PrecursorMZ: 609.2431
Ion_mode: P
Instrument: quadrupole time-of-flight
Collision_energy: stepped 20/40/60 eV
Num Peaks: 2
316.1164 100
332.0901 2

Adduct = [2M+Na]+
Formula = C15H19NO5
